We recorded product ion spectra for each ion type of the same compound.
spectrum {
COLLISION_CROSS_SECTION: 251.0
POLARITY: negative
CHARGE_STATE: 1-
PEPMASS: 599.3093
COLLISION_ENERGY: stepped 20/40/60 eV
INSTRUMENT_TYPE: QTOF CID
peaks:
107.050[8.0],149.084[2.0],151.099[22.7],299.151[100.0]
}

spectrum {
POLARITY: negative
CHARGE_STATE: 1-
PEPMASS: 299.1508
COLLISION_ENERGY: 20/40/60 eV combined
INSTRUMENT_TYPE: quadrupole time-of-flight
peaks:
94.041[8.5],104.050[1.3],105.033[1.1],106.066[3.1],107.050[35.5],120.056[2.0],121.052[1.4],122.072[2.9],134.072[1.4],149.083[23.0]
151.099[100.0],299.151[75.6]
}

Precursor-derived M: 300.1583 from 599.3093 as [2M-H]-; 300.1581 from 299.1508 as [M-H]-.
Determine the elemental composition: C16H20N4O2. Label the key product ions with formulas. from the [M-H]- precursor, 151.099 C7H11N4-; 149.083 C7H9N4-; 107.050 C7H7O-; 106.066 C7H8N-; 94.041 C4H4N3-. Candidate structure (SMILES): c1cc(OCC(=O)N2CCC(c3nnc[nH]3)CC2)ccc1C.
